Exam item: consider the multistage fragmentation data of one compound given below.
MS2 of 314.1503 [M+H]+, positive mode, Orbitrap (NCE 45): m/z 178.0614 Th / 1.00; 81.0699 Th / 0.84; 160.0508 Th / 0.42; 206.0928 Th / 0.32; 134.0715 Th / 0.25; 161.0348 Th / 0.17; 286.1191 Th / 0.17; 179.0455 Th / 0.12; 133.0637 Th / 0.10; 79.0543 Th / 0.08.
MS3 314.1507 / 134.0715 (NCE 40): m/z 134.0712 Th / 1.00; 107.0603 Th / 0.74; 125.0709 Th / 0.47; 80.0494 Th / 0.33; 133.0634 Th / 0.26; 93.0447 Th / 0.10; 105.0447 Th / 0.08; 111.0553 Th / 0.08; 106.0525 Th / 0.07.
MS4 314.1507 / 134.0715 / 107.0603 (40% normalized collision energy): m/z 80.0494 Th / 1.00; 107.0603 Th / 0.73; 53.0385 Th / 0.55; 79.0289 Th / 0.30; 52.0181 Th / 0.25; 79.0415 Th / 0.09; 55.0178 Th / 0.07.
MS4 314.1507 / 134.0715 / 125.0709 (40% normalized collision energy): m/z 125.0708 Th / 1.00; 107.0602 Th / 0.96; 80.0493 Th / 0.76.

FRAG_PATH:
C17H20N3O3+, minus C10H12O3 gives C7H8N3+, minus CHN gives C6H7N2+
formula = C17H19N3O3
smiles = CCOC(=O)c1cnn2ccc(NC(=O)C3CC=CCC3)cc12
